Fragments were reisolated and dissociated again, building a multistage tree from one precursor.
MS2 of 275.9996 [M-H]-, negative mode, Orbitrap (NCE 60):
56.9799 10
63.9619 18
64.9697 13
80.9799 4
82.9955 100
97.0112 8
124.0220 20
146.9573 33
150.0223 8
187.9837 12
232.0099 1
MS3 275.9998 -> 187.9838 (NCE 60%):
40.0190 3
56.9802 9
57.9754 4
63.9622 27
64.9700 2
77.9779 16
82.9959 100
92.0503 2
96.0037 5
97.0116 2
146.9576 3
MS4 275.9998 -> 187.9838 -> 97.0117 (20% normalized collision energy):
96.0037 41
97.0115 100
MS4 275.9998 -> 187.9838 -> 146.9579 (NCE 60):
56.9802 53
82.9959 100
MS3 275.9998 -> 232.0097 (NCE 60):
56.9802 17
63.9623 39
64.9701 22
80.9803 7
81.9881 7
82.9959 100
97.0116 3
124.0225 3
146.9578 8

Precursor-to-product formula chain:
C9H10NO5S2- -(C3H4O3)-> C6H6NO2S2- -(C2H3N)-> C4H3O2S2-
C9H10NO5S2- -(CO2)-> C8H10NO3S2-
Q: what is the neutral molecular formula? C9H11NO5S2. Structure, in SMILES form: O=C(O)c1cc(S(=O)(=O)N2CCOCC2)cs1.
